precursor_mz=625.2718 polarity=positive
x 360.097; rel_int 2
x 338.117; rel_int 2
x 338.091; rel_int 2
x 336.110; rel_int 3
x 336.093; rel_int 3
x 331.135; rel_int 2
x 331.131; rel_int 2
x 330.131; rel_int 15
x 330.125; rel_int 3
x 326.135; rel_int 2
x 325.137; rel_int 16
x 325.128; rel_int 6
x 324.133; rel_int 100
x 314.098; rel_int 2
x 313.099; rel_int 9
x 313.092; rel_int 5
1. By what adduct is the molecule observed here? [2M+Na]+
2. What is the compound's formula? C16H19N3O3
3. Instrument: Bruker timsTOF Pro 2
4. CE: stepped 20/40/60 eV
5. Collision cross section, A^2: 245.8
